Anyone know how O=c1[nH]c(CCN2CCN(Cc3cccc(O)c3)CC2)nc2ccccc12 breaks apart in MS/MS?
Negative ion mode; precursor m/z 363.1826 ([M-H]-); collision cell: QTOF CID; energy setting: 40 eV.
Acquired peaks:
strong (>30%): 171.056 [C10H7N2O-] 191.119 [C11H15N2O-]
medium (5-30%): 106.042 158.049 [C9H6N2O-] 159.056 [C9H7N2O-] 200.083 [C11H10N3O-] 257.140 [C14H17N4O-] 363.182 [C21H23N4O2-]
weak (<5%): 144.032 [C8H4N2O-] 212.083 [C12H10N3O-] 255.125 [C14H15N4O-]
